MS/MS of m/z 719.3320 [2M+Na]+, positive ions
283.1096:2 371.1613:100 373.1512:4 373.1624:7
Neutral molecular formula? C15H28N2O5S
Which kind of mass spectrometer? Bruker timsTOF Pro 2
Energy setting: 40 eV
Collision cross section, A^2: 248.6
